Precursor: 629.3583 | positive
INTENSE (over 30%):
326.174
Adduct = [2M+Na]+
Neutral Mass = 303.1834
Formula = C18H25NO3
Instrument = Bruker timsTOF Pro 2
Collision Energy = 20 eV
Ccs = 246.9
